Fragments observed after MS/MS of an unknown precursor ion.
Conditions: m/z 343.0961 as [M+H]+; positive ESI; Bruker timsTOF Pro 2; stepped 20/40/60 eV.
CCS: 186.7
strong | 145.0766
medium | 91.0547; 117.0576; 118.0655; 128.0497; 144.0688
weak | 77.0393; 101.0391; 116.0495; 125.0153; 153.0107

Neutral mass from [M+H]+: 343.0961 - 1.0073 = 342.0888 Da.
104 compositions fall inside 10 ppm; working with C17H15ClN4O2 (+1.4 ppm; RDBE 12).
Explained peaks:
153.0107 C8H6ClO+, loss of C9H10N4O
118.0655 C8H8N+, loss of C9H8ClN3O2
117.0576 C8H7N+, loss of C9H9ClN3O2
101.0391 C8H5+, loss of C9H11ClN4O2
91.0547 C7H7+, loss of C10H9ClN4O2
Annotated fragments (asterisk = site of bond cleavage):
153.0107 *C(=O)c1cccc(Cl)c1C
91.0547 *c1cccc(*)c1C
Candidate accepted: Cc1c(Cl)cccc1C(=O)Nc1ccc(-n2cc(CO)nn2)cc1, C17H15ClN4O2.
